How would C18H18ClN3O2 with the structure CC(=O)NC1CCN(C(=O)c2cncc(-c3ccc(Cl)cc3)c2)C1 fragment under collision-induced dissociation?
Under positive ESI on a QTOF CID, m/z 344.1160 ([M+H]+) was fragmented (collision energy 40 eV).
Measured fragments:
strong (>30%): 188.0269 [C11H7ClN+] 216.0219 [C12H7ClNO+]
medium (5-30%): 153.0577 [C11H7N+]
weak (<5%): 70.0653 [C4H8N+] 152.0498 [C11H6N+] 161.0158 302.1053 [C16H17ClN3O+] 218.0365 [C12H9ClNO+]
Ion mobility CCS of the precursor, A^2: 186.5
